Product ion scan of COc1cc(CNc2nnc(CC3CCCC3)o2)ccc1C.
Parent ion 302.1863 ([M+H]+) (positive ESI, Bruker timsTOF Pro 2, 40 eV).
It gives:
+++ above 30% of base peak: 135.081 | ++ 5-30%: 103.055, 105.070, 120.058 | + below 5%: 77.039, 79.054, 91.054
